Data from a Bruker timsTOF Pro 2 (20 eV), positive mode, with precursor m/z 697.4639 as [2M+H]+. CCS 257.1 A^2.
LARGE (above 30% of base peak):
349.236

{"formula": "C17H28N6O2", "fragments": "349.236 C17H29N6O2+"}
